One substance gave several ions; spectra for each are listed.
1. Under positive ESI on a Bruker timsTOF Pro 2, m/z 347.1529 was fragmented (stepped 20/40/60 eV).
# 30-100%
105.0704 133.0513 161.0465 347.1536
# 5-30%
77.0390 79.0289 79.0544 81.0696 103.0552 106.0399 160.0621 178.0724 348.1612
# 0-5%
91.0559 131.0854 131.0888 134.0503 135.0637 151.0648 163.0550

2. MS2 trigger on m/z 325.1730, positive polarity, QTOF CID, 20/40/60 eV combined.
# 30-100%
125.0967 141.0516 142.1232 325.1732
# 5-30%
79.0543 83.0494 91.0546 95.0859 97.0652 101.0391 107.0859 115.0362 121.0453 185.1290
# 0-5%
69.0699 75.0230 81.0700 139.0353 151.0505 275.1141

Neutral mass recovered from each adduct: 324.1637 from 347.1529 as [M+Na]+, 324.1657 from 325.1730 as [M+H]+.
{"formula": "C17H22F2N2O2", "fragments": "from the [M+Na]+ precursor, 178.0724 C7H11N2NaO2+; 133.0513 C8H7NO+; 105.0704 C8H9+; 79.0544 C6H7+; 79.0289 C4H3N2+", "smiles": "CC(NC(=O)NC1C2CCOC2C1(C)C)c1ccc(F)c(F)c1"}
